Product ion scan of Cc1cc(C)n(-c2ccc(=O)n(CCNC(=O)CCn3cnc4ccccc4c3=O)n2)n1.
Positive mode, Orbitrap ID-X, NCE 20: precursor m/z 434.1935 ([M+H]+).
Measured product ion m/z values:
mz,intensity
98.0598,81
147.0551,86
201.0656,900
217.1084,72
226.0974,30
288.1455,638
434.1925,999
